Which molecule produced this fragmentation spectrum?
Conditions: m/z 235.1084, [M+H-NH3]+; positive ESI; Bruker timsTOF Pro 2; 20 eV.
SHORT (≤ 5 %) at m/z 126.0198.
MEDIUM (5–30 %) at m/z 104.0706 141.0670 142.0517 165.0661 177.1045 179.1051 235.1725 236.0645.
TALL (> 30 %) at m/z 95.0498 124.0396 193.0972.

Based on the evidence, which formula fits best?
C12H17N3O3
Resolved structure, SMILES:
N(C(=O)c1nc(C)oc1C)C1(CC(N)=O)CCC1
